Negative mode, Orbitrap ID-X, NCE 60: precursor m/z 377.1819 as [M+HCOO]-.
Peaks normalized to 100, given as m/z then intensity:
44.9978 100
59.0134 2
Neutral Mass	332.1835
Precursor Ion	C17H29O9-
Diagnostic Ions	59.0134 = acetate or sugar cross-ring ion
Formula	C16H28O7
Name	Rosiridin
Smiles	CC(C)=CCC(O)C(C)=CCOC1OC(CO)C(O)C(O)C1O
Reported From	Rhodiola rosea, Rhodiola sachalinensis, Rhodiola sinuata, Rhodiola linearifolia and others
